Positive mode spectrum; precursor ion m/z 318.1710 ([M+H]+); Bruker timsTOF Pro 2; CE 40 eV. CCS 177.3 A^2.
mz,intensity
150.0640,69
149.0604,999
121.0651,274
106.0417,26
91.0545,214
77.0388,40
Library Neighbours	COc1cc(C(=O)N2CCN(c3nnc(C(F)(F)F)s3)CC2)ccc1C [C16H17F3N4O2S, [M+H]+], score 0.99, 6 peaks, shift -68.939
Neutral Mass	317.1627
Formula	C18H23NO4
Precursor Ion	C18H24NO4+
Smiles	COc1cc(C(=O)N2CCC(C(=O)O)C3CCCC32)ccc1C
